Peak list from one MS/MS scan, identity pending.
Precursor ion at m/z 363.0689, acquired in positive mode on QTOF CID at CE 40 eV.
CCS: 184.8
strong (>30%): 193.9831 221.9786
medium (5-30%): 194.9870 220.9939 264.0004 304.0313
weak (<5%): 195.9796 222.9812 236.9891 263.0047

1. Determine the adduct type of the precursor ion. [M+H]+
2. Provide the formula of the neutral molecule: C16H15ClN4O2S
3. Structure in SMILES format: CC(=O)NC(C)(C)c1noc(-c2cnc(-c3ccccc3Cl)s2)n1
4. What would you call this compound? N-(2-{5-[2-(2-chlorophenyl)-1,3-thiazol-5-yl]-1,2,4-oxadiazol-3-yl}propan-2-yl)acetamide
